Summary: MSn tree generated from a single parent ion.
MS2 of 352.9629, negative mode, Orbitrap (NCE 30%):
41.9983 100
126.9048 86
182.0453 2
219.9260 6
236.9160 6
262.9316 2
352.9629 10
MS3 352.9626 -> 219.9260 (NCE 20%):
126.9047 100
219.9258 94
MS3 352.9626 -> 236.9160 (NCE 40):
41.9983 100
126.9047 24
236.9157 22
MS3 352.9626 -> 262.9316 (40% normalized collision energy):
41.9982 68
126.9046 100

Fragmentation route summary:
C9H10IN2O5- -(C5H8O3)-> C4H2IN2O2-
C9H10IN2O5- -(C3H6O3)-> C6H4IN2O2-
- Anyone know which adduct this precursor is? [M-H]-
- Best-fit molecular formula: C9H11IN2O5
- State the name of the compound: idoxuridine
- 2D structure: O1C(CO)C(O)CC1n1cc(I)c(=O)[nH]c1=O
